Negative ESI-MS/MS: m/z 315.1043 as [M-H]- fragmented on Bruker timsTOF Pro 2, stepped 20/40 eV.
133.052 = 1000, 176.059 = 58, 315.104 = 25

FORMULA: C14H16N6OS
FRAGMENTS: 176.059 C7H6N5O-; 133.052 C6H5N4-
SMILES: CCc1cnc(CCNC(=O)Nc2nnc3ccccn23)s1
NAME: 3-[2-(5-ethyl-1,3-thiazol-2-yl)ethyl]-1-{[1,2,4]triazolo[4,3-a]pyridin-3-yl}urea
